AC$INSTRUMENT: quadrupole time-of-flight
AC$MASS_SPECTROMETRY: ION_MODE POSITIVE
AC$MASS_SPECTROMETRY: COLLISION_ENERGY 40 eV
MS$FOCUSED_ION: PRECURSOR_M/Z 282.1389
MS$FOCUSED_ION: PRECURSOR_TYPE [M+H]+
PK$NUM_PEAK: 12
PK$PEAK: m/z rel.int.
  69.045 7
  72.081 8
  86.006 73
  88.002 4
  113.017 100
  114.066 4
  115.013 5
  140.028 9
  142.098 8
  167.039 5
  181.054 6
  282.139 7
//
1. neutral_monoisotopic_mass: 281.1310
2. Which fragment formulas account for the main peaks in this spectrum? 181.054 C7H9N4S+, 167.039 C6H7N4S+, 140.028 C5H6N3S+, 72.081 C4H10N+
3. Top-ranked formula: C12H19N5OS
4. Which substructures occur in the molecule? amide; aniline nitrogen; imidazole
5. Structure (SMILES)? CCN(CC)C(=O)CN(C)c1nn2cc(C)nc2s1
